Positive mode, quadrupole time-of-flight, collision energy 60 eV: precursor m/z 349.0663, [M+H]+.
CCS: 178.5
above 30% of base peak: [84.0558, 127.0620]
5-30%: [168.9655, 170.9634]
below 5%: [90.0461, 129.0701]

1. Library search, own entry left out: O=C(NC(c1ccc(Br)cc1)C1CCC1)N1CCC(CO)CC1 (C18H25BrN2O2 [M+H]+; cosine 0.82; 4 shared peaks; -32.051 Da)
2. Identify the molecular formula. C15H17BrN4O
3. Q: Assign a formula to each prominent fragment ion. 168.9655 C7H6Br+, 127.0620 C4H7N4O+, 84.0558 C3H6N3+
4. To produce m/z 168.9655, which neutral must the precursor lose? C8H12N4O
5. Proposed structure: Cn1nncc1C(=O)NC1(c2ccc(Br)cc2)CCCC1
6. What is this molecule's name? N-[1-(4-bromophenyl)cyclopentyl]-1-methyl-1H-1,2,3-triazole-5-carboxamide
